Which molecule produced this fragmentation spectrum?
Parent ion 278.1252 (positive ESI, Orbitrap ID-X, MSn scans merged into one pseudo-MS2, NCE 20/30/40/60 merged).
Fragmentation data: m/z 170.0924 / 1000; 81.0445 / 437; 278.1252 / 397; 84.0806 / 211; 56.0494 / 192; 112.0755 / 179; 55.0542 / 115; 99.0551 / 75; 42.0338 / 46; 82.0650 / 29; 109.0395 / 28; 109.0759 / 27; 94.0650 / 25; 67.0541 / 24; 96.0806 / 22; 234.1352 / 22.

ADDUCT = [M+H]+
FORMULA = C12H15N5O3
SMILES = C1CN(C(=O)Cc2ccn[nH]2)CCC1c1n[nH]c(=O)o1
